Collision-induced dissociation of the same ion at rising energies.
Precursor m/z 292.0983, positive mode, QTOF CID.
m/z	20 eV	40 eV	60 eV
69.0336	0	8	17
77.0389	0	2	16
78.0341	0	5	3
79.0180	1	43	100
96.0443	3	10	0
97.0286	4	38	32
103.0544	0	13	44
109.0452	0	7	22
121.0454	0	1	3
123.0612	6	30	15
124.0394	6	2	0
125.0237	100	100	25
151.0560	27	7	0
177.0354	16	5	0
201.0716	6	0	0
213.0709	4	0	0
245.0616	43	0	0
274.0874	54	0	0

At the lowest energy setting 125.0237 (C6H5O3+) is the base peak; at the highest, 79.0180 (C5H3O+) is.
1. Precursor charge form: [M+H]+
2. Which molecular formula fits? C15H14FNO4
3. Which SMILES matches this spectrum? O=C(CCc1cccc(F)c1)NCc1ccc(C(=O)O)o1
